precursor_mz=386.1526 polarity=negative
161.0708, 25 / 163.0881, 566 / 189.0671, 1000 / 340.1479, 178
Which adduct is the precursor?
[M+HCOO]-
So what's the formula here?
C19H20FN3O2
Can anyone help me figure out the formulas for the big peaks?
340.1479 C19H19FN3O2-; 189.0671 C10H9N2O2-; 163.0881 C9H11N2O-
Structure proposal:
O=C(CNC(=O)NC1CC1c1cccc(F)c1)NCc1ccccc1
Which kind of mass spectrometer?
Bruker timsTOF Pro 2
Which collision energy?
20/40/60 eV combined
CCS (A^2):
193.3
